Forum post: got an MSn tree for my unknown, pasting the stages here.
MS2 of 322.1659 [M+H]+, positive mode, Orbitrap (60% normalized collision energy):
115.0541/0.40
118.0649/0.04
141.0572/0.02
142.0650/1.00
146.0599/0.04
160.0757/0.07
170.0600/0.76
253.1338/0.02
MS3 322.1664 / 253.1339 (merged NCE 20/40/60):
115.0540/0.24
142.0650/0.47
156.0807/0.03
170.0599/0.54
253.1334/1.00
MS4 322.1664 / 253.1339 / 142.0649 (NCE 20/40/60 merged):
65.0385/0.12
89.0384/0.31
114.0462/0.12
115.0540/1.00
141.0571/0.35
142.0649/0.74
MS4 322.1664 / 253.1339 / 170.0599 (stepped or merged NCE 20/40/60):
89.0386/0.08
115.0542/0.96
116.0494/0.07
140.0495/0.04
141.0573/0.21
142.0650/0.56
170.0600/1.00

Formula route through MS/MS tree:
C18H20N5O+, minus C2H3N3 gives C16H17N2O+, minus C6H9NO gives C10H8N+
C18H20N5O+, minus C2H3N3 gives C16H17N2O+, minus C5H9N gives C11H8NO+
formula	C18H19N5O
smiles	O=C(c1ccc(-n2cccc2)cc1)N1CCCC1Cn1nccn1
